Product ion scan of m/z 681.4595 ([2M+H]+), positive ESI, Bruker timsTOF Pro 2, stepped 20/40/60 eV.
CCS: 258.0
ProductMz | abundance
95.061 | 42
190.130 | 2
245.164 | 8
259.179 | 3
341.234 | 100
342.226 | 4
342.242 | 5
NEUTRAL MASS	340.2263
FORMULA	C20H28N4O
SMILES	Cn1cc(CN2CCCN(C(=O)CCCc3ccccc3)CC2)cn1
NAME	1-{4-[(1-methyl-1H-pyrazol-4-yl)methyl]-1,4-diazepan-1-yl}-4-phenylbutan-1-one
